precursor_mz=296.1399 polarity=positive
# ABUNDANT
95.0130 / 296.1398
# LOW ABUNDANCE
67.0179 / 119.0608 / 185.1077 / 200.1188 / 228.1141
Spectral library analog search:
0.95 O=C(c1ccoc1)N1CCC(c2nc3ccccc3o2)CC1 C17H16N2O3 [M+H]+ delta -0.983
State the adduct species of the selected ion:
[M+H]+
Which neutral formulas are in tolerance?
C10H17N9S (-0.5 ppm), C12H20F3N3S (-1.3 ppm), C17H17N3O2 (+1.9 ppm), C14H18FN3O3 (-2.0 ppm); 23 CHNOPSFCl formulas within 10 ppm
So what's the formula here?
C17H17N3O2
Functional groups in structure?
amide; benzene ring; piperidine; furan; imidazole
Deduced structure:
c1occc1C(=O)N1CCC(c2nc3ccccc3[nH]2)CC1
Putative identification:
2-[1-(furan-3-carbonyl)piperidin-4-yl]-1H-1,3-benzodiazole
Which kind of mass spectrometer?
Bruker timsTOF Pro 2
Which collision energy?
20/40/60 eV combined
CCS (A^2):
165.6
